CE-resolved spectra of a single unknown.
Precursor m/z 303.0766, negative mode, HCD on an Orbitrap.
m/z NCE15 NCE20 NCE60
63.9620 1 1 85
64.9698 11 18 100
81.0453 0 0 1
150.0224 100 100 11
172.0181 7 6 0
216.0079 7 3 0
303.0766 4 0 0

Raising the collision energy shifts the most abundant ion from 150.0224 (C4H8NO3S-) to 64.9698 (HO2S-).
1. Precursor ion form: [M-H]-
2. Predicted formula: C10H16N4O5S
3. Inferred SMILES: Cn1nccc1C(NS(=O)(=O)N1CCOCC1)C(=O)O
